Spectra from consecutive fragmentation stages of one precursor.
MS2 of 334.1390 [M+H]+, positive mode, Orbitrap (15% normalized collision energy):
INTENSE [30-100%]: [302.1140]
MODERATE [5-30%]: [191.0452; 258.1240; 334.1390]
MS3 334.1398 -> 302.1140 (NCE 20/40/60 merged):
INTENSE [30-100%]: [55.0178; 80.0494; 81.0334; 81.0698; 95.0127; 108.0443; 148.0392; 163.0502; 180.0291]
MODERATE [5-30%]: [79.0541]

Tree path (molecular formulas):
C16H20N3O5+ -(CH4O)-> C15H16N3O4+
formula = C16H19N3O5
smiles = c1coc(-c2cc(C(=O)NCC3CCN(C(=O)OC)CC3)no2)c1
